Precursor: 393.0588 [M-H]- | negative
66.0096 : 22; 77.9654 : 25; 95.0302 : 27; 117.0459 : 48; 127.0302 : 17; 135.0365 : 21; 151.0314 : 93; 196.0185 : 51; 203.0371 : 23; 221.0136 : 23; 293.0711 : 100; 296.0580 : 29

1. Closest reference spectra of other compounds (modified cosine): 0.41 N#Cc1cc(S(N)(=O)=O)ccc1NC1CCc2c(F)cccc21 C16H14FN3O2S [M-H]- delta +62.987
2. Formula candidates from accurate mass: C15H12F2N6O3S (+0.3 ppm), C25H14O3S (-0.7 ppm), C15H20FO7PS (+2.4 ppm), C18H17ClFN2O3P (+2.9 ppm), C16H23ClO5S2 (-3.7 ppm); 107 CHNOPSFCl formulas within 5 ppm
3. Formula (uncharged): C15H12F2N6O3S
4. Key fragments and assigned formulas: 293.0711 C15H8FN5O-; 95.0302 C6H4F-; 77.9654 NO2S-
5. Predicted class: Benzene and substituted derivatives / Benzenesulfonamides
6. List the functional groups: aniline nitrogen; sulfonamide; benzene ring; aryl fluoride
7. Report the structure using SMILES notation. Nc1nc(Nc2ccc(S(N)(=O)=O)cc2)nn1C(=O)c1c(F)cccc1F
8. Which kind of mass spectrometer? Orbitrap ID-X
9. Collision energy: NCE 60%
